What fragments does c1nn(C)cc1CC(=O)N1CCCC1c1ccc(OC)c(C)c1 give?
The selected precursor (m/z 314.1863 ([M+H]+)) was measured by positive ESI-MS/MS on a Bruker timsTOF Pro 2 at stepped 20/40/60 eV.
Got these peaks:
abundant | 314.1870 [C18H24N3O2+]	175.1122 [C12H15O+]	95.0607 [C5H7N2+]	70.0652 [C4H8N+]	160.0885 [C9H10N3+]
less abundant | 145.0653 [C10H9O+]	123.0556 [C6H7N2O+]	105.0702 [C8H9+]	135.0806 [C9H11O+]	192.1136 [C10H14N3O+]	117.0703 [C9H9+]	128.0621 [C10H8+]	121.0653 [C8H9O+]	129.0695 [C10H9+]	192.1388 [C12H18NO+]	91.0546 [C7H7+]	159.0811 [C11H11O+]	133.0652 [C9H9O+]	115.0546 [C9H7+]	143.0858 [C11H11+]
